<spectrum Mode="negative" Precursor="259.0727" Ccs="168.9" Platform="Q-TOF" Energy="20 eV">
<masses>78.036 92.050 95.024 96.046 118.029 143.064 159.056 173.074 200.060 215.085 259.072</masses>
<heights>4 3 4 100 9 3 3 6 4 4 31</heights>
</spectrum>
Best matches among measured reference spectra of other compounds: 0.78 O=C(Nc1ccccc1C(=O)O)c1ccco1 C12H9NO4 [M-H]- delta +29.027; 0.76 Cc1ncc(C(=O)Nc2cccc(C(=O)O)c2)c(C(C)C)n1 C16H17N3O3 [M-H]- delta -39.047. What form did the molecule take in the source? [M-H]-. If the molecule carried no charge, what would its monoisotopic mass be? 260.0797. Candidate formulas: C13H12N2O4 (+1.0 ppm), C10H16ClF3O2 (+3.4 ppm), C14H13FN2S (+6.3 ppm), C11H17FN2S2 (-6.7 ppm); 28 CHNOPSFCl formulas within 10 ppm. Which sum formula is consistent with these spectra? C13H12N2O4. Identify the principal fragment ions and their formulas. 173.074 C10H9N2O-, 118.029 C7H4NO-, 96.046 C5H6NO-, 95.024 C4H3N2O-, 78.036 C5H4N-. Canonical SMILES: Cc1cc(CC(=O)Nc2cccc(C(=O)O)c2)no1.
